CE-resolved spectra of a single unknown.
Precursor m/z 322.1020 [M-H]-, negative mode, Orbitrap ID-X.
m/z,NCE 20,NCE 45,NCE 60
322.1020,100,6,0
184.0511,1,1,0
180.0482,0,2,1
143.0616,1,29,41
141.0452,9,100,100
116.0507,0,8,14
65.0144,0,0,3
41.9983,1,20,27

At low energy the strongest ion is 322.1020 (C18H16N3OS-), but at high energy 141.0452 (C9H5N2-) outgrows it.
Q: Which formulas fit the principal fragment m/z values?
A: 143.0616 C9H7N2-; 141.0452 C9H5N2-; 116.0507 C8H6N-; 41.9983 CNO-
Q: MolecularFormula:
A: C18H17N3OS
Q: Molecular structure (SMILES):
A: C1CCc2c(C(=O)NN=Cc3c[nH]c4ccccc34)csc2C1
Q: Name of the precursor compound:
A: N'-(1H-indol-3-ylmethylene)-4,5,6,7-tetrahydro-1-benzothiophene-3-carbohydrazide
